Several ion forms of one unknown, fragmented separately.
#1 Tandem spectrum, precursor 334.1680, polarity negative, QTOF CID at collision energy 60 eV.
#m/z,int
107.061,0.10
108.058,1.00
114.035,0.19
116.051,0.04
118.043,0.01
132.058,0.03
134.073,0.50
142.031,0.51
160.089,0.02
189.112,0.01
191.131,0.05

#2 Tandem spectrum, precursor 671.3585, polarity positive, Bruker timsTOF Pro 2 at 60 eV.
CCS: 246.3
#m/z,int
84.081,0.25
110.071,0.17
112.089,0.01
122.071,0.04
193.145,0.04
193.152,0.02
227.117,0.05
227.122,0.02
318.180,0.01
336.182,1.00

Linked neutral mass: 335.1753 from 334.1680 as [M-H]-; 335.1756 from 671.3585 as [2M+H]+
formula	C19H21N5O
fragments	from the [M-H]- precursor, 142.031 C9H4NO-; 134.073 C7H8N3-; 114.035 C8H4N-; 108.058 C5H6N3-; 107.061 C6H7N2-
smiles	Cc1ccc(NC2CCN(C(=O)Cc3ccc(C#N)cc3)CC2)nn1
